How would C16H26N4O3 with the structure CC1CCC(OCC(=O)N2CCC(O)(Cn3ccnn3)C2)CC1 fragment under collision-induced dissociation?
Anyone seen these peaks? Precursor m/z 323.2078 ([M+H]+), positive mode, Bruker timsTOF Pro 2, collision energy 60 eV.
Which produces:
82.0653	100	C5H8N+
100.0765	25	C5H10NO+
70.0653	16	C4H8N+
67.0412	14	C4H5N+
80.0503	10	C5H6N+
86.0596	8	C4H8NO+
84.0810	8	C5H10N+
CCS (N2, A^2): 180.3
